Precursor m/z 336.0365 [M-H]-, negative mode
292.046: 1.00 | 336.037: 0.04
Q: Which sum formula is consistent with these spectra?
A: C15H15NO4S2
Q: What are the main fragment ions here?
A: 292.046 C14H14NO2S2-
Q: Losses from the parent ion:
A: CO2 (carbon dioxide) to 292.046
Q: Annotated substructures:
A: carboxylic acid, sulfonamide, benzene ring, pyrrolidine, thiophene
Q: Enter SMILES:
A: O=C(O)c1ccc(S(=O)(=O)N2CCCC2c2ccccc2)s1
Q: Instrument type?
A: Orbitrap ID-X
Q: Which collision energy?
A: NCE 15%
